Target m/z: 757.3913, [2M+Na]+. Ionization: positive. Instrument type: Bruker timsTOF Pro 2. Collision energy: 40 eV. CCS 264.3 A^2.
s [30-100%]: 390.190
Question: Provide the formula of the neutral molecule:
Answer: C20H25N5O2
